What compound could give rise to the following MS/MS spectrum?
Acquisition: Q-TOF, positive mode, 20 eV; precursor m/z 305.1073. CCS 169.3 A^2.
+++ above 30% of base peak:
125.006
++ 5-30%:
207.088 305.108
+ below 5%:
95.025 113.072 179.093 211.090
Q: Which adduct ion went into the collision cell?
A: [M+H]+
Q: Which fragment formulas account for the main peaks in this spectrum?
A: 207.088 C9H11N4O2+, 125.006 C6H5OS+
Q: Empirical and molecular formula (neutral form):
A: C14H16N4O2S
Q: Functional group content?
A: amide; piperazine; thiophene; pyrazole
Q: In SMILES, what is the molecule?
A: Cc1ccc(C(=O)N2CCN(C(=O)c3cc[nH]n3)CC2)s1
